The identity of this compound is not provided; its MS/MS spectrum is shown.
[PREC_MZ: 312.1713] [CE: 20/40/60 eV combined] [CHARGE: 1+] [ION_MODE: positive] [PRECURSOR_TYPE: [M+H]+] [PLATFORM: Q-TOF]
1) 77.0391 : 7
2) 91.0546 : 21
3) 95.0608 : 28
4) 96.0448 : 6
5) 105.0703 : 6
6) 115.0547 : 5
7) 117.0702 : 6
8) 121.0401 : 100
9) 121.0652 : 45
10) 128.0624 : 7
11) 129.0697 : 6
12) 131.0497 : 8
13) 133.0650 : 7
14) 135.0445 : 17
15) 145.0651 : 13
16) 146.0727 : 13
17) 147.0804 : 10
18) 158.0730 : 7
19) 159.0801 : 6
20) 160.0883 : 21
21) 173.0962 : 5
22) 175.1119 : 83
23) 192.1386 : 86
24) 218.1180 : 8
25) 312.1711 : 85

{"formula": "C18H21N3O2", "smiles": "COc1cccc(C2CC(C)CN2C(=O)Nc2ccncc2)c1"}
